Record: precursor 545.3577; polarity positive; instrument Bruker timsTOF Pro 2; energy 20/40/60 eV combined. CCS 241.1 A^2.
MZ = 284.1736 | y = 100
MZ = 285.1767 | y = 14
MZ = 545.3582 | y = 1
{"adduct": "[2M+Na]+", "formula": "C15H23N3O"}
